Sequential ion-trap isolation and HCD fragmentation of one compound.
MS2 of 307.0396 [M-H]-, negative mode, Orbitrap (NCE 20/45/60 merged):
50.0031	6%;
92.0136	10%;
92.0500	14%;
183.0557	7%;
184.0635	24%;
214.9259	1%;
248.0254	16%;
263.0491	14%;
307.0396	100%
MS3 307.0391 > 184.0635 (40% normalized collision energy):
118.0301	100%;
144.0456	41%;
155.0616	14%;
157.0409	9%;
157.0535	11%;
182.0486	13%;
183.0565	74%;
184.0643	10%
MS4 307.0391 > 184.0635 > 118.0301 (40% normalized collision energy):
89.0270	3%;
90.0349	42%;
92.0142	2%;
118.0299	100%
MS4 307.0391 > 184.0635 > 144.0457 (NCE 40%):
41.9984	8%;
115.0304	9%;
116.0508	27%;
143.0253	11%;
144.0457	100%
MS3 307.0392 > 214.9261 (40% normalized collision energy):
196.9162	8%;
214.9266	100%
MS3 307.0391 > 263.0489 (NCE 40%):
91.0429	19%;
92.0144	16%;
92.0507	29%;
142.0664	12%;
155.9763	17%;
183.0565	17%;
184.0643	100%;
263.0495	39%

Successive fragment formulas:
C13H11N2O5S- -(CO2)-> C12H11N2O3S-
Formula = C13H12N2O5S
Smiles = COc1ccc(S(=O)(=O)Nc2ccc(C(=O)O)cc2)cn1
